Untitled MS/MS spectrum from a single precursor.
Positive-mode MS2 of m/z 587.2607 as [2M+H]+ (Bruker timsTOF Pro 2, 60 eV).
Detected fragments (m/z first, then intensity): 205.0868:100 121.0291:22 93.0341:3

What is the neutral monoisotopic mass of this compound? 293.1263
Elemental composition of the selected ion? C30H39N2O10+
Annotate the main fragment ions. 205.0868 C12H13O3+, 121.0291 C7H5O2+
Can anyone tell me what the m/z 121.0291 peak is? C7H5O2+
Give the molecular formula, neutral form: C15H19NO5
Degrees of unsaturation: 7
What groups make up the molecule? carboxylic acid, amide, benzene ring
Top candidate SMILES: C(C)(NC(=O)c1cccc(OCC2CCCO2)c1)C(=O)O
